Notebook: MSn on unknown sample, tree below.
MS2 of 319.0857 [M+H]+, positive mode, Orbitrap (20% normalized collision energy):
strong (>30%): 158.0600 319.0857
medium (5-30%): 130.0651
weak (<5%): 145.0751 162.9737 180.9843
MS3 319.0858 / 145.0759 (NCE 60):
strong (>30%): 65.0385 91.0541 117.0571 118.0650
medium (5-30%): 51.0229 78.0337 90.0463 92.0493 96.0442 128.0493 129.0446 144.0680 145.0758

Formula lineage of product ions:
C14H15N4O3S+, minus C5H6N2O3S gives C9H9N2+
- Formula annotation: C14H14N4O3S
- Identify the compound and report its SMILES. Cn1cc(S(=O)(=O)NCc2cccnc2-c2ccco2)cn1
